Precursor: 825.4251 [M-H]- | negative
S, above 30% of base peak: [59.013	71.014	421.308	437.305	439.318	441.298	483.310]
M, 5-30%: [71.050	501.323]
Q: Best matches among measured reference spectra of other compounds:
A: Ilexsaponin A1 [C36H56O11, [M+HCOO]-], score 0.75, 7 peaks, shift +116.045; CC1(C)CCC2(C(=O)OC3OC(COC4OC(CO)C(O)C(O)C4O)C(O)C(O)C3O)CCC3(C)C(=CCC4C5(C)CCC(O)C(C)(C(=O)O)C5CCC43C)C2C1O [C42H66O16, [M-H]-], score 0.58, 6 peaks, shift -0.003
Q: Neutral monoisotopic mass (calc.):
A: 826.4351
Q: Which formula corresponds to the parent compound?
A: C42H66O16
Q: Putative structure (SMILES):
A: O1C(COC2OC(CO)C(O)C(O)C2O)C(O)C(O)C(O)C1OC(=O)C12CCC(C)C(C)(O)C1C1=CCC3C4(C)CCC(O)C(C)(C(=O)O)C4CCC3(C)C1(C)CC2
Q: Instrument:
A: Orbitrap ID-X
Q: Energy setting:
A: 60% (normalized)
